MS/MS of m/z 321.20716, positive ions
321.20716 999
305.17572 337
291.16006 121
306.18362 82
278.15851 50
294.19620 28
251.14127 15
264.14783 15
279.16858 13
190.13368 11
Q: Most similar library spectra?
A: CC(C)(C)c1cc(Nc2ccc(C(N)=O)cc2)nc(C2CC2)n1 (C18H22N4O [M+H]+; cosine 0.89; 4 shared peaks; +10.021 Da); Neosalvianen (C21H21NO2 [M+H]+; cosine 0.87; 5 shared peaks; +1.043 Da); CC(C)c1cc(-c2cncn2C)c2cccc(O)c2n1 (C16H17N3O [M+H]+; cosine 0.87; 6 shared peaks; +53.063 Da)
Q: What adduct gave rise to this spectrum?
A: [M+H]+
Q: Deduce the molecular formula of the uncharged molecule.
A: C20H24N4
Q: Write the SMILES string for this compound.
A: CC(C)(C)c1cc(N2CCCC2)n2ncc(-c3ccccc3)c2n1
Q: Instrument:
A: Orbitrap ID-X
Q: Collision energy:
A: stepped or merged NCE 15/20/60
